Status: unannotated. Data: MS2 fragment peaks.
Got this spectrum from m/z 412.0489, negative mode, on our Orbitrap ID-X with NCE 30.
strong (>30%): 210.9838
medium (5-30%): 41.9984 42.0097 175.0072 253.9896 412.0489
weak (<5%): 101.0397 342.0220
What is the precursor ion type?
[M-H]-
Which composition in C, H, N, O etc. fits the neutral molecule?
C18H13Cl2N7O
2D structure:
O=C(NC(c1ccccc1)c1nn[nH]n1)c1ccn(-c2ccc(Cl)cc2Cl)n1
